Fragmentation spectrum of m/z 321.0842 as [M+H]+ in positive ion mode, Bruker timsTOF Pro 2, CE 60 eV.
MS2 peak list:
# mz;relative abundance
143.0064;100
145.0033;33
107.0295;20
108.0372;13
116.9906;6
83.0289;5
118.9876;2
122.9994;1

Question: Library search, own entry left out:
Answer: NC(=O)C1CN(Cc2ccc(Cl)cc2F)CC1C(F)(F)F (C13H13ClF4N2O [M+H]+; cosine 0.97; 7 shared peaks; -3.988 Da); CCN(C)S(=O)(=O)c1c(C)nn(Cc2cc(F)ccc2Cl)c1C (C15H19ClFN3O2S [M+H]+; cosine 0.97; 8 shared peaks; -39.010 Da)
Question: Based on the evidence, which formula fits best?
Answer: C13H18ClFN2O2S
Question: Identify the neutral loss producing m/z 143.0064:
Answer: C6H14N2O2S
Question: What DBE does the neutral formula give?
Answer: 5
Question: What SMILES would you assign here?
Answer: N1(Cc2ccc(F)cc2Cl)CCN(S(=O)(=O)CC)CC1
